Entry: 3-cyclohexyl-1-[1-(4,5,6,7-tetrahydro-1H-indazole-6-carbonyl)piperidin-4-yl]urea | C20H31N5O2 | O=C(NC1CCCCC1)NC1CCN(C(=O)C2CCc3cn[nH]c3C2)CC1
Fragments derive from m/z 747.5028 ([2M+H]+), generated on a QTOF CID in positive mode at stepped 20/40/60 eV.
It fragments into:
Peak	ProductMz	relative abundance	Annotation
1	226.1928	4	C12H24N3O+
2	249.1714	44	C13H21N4O+
3	275.1505	7	C14H19N4O2+
4	374.2559	100	C20H32N5O2+
Collision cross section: 285.0
